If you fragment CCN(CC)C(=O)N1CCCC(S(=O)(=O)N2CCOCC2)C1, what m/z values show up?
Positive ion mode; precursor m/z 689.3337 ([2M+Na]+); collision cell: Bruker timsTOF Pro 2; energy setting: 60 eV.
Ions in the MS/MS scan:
FAINT: 100.0770 [C5H10NO+] | MODERATE: 183.1501 [C10H19N2O+]; 192.1497 | INTENSE: 356.1617 [C14H27N3NaO4S+]
CCS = 250.2
